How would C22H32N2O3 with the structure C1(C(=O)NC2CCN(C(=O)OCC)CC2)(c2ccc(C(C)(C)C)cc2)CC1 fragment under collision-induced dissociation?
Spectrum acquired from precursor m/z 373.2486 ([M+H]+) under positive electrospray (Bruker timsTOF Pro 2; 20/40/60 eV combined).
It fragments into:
**over 30%** 117.0701 [C9H9+], 173.1330 [C13H17+], 201.1280 [C14H17O+], 327.2071 [C20H27N2O2+], 373.2496 [C22H33N2O3+]
**5 to 30%** 84.0810 [C5H10N+], 131.0857 [C10H11+], 156.1026 [C8H14NO2+]
**up to 5%** 91.0545, 115.0546 [C9H7+], 128.0710 [C6H10NO2+]
CCS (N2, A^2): 202.2
